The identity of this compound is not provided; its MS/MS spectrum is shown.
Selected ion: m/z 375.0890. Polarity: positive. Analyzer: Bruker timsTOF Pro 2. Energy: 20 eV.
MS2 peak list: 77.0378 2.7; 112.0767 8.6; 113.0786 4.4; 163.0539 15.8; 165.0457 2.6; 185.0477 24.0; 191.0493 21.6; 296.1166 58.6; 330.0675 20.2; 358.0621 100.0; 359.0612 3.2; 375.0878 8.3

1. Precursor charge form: [M+H]+
2. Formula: C14H19ClN4O4S
3. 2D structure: CNC(=O)c1cc(NC(=O)C2CCN(S(N)(=O)=O)CC2)ccc1Cl
